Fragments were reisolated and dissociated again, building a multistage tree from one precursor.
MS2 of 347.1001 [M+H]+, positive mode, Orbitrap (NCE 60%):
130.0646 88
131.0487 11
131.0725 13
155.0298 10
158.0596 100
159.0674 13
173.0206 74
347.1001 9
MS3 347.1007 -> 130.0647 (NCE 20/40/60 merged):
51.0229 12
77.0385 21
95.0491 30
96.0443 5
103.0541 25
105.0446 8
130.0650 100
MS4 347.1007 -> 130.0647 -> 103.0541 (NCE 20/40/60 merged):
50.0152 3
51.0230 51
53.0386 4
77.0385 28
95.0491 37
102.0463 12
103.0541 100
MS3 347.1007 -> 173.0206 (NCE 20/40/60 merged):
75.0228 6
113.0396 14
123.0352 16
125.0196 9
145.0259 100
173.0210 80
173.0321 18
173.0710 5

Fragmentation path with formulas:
C18H14F3N2O2+ -(C9H6F3NO2)-> C9H8N+ -(CHN)-> C8H7+
C18H14F3N2O2+ -(C10H10N2O)-> C8H4F3O+
1. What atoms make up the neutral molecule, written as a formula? C18H13F3N2O2
2. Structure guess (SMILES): c1nc(-c2ccco2)ccc1CNC(=O)c1cccc(C(F)(F)F)c1
